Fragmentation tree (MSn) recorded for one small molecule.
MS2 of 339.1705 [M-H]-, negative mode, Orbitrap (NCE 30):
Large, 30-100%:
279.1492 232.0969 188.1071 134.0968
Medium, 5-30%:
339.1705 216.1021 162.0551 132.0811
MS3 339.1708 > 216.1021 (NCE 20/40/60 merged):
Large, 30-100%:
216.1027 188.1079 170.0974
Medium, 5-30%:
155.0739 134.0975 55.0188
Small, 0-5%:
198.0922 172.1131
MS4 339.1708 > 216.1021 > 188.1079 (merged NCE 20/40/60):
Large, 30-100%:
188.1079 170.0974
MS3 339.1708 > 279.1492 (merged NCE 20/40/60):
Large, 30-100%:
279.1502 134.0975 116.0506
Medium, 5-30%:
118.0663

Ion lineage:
C20H23N2O3- -(C7H9NO)-> C13H14NO2- -(CO)-> C12H14NO-
C20H23N2O3- -(C2H4O2)-> C18H19N2O-
formula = C20H24N2O3
smiles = CCc1cccc(C)c1NC(=O)CC(NCc1ccccc1)C(=O)O
